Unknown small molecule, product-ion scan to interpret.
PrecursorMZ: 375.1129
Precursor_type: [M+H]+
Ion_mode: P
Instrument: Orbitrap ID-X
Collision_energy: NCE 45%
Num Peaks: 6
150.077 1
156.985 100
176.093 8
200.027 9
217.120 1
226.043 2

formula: C17H16ClFN6O
groups: amide, aniline nitrogen, benzene ring, piperazine, imidazole, pyrimidine, aryl fluoride
smiles: Cn1cnc2c(N3CCN(C(=O)c4ccc(Cl)cc4F)CC3)ncnc21
